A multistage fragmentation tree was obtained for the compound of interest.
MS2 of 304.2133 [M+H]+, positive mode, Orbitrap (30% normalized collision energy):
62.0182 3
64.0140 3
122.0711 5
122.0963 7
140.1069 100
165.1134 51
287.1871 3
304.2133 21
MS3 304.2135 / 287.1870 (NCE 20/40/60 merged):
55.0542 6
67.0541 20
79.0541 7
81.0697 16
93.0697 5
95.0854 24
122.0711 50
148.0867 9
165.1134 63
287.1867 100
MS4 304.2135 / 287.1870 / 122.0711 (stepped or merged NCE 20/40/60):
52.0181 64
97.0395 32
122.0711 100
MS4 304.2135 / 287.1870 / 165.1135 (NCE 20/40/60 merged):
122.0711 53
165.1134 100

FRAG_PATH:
C16H26N5O+, minus H3N gives C16H23N4O+, minus C10H15NO gives C6H8N3+
C16H26N5O+, minus H3N gives C16H23N4O+, minus C8H10O gives C8H13N4+
Formula	C16H25N5O
Smiles	O=C(CCC1CCNCC1)N1CCN(c2cnccn2)CC1
